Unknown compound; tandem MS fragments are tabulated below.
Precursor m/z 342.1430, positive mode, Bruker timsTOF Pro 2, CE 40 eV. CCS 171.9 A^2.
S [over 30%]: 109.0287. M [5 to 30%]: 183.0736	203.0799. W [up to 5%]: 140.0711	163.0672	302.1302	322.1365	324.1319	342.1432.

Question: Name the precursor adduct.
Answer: [M+H]+
Question: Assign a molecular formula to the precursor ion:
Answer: C16H19F3N3O2+
Question: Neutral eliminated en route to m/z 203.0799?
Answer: C7H9NO2
Question: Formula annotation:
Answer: C16H18F3N3O2
Question: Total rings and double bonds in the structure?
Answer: 8
Question: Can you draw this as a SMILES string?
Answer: Cc1occc1C(=O)N(C)CC1CCc2nc(C(F)(F)F)cn2C1
